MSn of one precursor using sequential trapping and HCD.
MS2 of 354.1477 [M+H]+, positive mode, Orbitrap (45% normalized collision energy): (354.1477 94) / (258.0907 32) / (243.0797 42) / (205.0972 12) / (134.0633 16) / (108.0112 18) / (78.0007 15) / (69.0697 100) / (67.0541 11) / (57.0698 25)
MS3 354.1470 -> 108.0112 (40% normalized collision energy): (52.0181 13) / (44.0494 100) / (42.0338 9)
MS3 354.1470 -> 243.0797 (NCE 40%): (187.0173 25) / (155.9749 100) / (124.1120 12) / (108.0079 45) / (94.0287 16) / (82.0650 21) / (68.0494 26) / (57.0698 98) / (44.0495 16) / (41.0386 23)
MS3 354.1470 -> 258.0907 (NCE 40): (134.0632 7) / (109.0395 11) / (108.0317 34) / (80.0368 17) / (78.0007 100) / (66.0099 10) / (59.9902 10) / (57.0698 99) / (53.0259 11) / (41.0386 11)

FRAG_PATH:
C16H24N3O4S+ -(C14H18N2O2)-> C2H6NO2S+
C16H24N3O4S+ -(C6H8O)-> C10H16N3O3S+
1. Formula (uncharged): C16H23N3O4S
2. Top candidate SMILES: CCCCN(C)S(=O)(=O)c1cc(-c2nnc(C3CCCC3)o2)co1
